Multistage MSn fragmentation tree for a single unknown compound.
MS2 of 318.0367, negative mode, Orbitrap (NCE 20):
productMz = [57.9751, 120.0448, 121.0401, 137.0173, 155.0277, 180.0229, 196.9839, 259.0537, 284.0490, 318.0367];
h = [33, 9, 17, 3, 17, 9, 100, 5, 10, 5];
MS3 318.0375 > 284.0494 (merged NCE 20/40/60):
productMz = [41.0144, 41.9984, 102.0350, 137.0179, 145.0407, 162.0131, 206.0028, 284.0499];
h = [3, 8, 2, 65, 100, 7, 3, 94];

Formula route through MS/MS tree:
C14H12N3O2S2- -(H2S)-> C14H10N3O2S-
Adduct: [M-H]-
Formula: C14H13N3O2S2
Smiles: Cc1cc(C(N)=O)c(NC(=S)NC(=O)c2ccccc2)s1
